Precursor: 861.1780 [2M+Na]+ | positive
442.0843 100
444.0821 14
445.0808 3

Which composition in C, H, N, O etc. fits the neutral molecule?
C22H17N3O4S
Molecular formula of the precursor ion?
C44H34N6NaO8S2+
What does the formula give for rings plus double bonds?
16
Instrument:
Bruker timsTOF Pro 2
CE:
60 eV
CCS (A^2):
266.1
